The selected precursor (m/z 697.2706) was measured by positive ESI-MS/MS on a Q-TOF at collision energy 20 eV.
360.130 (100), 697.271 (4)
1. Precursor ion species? [2M+Na]+
2. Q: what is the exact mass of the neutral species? 337.1402
3. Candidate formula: C17H18F3N3O
